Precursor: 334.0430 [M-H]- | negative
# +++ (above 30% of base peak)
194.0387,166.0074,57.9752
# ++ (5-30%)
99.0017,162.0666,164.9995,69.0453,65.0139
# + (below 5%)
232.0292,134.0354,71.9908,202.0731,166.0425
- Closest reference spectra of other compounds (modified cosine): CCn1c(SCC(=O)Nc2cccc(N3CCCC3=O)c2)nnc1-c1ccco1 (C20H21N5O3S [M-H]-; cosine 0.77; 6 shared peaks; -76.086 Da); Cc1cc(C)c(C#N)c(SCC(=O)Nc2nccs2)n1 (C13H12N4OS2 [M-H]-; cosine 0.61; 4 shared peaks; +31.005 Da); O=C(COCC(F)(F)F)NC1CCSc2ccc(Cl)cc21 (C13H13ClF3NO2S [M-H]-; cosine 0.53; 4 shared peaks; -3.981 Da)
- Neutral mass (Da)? 335.0511
- Which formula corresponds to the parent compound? C13H13N5O2S2
- Hydrogen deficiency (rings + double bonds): 10
- Structural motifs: amide; thioether; furan; thiazole
- Proper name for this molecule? 2-{[4-ethyl-5-(furan-2-yl)-4H-1,2,4-triazol-3-yl]sulfanyl}-N-(1,3-thiazol-2-yl)acetamide
- Annotation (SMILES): CCn1c(SCC(=O)Nc2nccs2)nnc1-c1ccco1
- MS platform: Orbitrap ID-X
- CE: NCE 60%
